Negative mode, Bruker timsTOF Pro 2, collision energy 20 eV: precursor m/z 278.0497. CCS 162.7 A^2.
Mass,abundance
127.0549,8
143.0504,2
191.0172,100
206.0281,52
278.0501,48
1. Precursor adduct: [M-H]-
2. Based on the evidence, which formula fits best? C13H13NO4S
3. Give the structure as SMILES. CC(NS(=O)(=O)c1ccc2ccccc2c1)C(=O)O
4. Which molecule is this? (2R)-2-(naphthalene-2-sulfonamido)propanoic acid
